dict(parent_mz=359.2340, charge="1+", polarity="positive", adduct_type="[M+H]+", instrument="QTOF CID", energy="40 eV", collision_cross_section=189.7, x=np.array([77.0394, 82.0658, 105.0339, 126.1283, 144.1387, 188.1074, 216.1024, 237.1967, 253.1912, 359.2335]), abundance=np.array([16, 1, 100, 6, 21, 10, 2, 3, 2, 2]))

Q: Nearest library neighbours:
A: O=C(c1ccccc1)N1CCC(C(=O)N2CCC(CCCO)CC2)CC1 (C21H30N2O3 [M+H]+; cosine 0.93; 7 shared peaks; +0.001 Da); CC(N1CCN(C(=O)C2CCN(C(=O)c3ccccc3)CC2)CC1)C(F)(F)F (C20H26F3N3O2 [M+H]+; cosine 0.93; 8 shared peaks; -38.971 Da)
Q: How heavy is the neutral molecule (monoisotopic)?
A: 358.2256
Q: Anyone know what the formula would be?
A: C21H30N2O3
Q: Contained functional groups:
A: amide; alcohol; benzene ring; piperidine; pyrrolidine
Q: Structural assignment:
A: C1CC(CO)(CCC)CN1C(=O)C1CCN(C(=O)c2ccccc2)CC1
